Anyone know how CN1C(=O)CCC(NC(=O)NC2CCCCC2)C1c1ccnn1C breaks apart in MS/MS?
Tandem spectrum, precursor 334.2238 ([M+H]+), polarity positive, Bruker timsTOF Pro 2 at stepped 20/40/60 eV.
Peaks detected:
95.0608|19[C5H7N2+] 133.0768|14[C8H9N2+]
150.1031|87[C8H12N3+] 178.0980|100[C9H12N3O+]
209.1403|97[C10H17N4O+] 334.2244|30[C17H28N5O2+]
